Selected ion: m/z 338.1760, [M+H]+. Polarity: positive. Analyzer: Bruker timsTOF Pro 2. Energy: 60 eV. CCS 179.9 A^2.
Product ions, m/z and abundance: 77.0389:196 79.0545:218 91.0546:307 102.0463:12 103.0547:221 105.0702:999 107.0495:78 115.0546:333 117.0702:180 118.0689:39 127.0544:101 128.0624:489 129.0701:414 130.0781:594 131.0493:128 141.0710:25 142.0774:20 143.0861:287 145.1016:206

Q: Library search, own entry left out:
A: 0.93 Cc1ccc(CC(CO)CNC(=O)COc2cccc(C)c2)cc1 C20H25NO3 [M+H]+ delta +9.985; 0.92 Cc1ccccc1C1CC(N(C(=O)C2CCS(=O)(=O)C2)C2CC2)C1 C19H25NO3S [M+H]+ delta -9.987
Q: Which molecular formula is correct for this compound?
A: C21H23NO3
Q: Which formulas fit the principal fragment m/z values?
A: 130.0781 C10H10+; 128.0624 C10H8+; 105.0702 C8H9+
Q: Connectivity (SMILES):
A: Cc1cccc(CC2CN(C(=O)CC(C(=O)O)c3ccccc3)C2)c1
